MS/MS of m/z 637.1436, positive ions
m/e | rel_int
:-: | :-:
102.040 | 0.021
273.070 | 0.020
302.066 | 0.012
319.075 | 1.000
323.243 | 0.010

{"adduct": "[2M+H]+", "formula": "C15H14N2O4S", "precursor_ion": "C30H29N4O8S2+", "smiles": "O=C(NC1(C(=O)O)CCSC1)c1cc2ccccc2c(=O)[nH]1", "instrument": "Bruker timsTOF Pro 2", "collision_energy": "20 eV", "ccs": "249.3"}
